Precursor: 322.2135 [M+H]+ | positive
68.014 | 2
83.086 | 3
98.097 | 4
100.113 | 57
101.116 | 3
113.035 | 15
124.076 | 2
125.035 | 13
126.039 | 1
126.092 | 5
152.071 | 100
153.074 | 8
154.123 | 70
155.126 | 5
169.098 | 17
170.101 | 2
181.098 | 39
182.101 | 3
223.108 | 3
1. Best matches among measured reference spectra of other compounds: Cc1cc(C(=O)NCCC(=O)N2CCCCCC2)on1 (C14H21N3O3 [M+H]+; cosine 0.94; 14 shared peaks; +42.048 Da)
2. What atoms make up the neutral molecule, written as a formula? C17H27N3O3
3. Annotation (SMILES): CCC(C)c1cc(C(=O)NCCC(=O)N2CCCCCC2)on1
4. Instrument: Bruker timsTOF Pro 2
5. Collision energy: 40 eV
6. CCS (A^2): 187.2
